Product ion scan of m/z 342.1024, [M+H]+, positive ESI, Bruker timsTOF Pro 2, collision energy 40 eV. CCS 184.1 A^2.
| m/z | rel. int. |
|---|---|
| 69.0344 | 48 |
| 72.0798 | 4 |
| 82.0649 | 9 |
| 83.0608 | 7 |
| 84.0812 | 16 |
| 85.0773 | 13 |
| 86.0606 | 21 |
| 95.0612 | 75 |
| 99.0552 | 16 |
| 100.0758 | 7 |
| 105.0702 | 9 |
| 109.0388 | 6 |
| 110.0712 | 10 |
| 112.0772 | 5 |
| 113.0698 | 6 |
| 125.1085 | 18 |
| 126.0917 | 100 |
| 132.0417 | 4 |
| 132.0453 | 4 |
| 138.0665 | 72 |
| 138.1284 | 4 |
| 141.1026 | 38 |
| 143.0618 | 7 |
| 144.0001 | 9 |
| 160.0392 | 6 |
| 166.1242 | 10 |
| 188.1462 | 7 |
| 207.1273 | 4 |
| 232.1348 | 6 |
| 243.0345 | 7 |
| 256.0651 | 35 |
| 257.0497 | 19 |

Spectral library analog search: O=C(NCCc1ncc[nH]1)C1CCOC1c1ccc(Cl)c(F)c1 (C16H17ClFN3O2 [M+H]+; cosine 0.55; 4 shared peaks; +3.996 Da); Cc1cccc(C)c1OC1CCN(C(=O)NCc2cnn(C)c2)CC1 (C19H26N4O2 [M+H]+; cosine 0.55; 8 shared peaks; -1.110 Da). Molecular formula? C15H17ClFN3O3. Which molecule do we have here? N-(4-chloro-3-fluorophenyl)-2-oxo-2-(2,2,4-trimethyl-3-oxopiperazin-1-yl)acetamide. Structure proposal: c1c(NC(=O)C(=O)N2CCN(C)C(=O)C2(C)C)ccc(Cl)c1F.
